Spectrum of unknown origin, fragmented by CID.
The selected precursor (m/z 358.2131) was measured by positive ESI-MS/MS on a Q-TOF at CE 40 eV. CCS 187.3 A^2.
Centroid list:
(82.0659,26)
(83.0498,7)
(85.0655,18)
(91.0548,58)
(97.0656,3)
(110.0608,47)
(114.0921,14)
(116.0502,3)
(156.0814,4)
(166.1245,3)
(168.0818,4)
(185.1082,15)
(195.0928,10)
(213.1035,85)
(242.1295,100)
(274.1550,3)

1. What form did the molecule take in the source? [M+H]+
2. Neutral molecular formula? C20H27N3O3
3. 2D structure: CC(CC)C(=O)N1CCC(OC)(c2nc(Cc3ccccc3)no2)CC1
